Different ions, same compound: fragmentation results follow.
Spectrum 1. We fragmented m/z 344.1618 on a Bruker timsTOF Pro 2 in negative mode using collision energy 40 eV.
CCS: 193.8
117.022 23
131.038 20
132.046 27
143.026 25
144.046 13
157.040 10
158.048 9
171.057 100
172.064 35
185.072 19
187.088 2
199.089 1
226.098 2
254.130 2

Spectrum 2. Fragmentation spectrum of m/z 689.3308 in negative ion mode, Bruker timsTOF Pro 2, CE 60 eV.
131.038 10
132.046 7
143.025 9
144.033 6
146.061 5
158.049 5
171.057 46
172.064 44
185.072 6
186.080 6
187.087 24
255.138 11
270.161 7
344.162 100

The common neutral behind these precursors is 345.1691 from 344.1618 as [M-H]-, 345.1690 from 689.3308 as [2M-H]-.
{"formula": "C18H23N3O4", "fragments": "from the [M-H]- precursor, 172.064 C10H8N2O-; 171.057 C10H7N2O-; 143.026 C8H3N2O-; 132.046 C8H6NO-; 117.022 C7H3NO-", "smiles": "COc1ccc(CN2CCN(C3(C(=O)O)CCOC3)CC2)cc1C#N"}
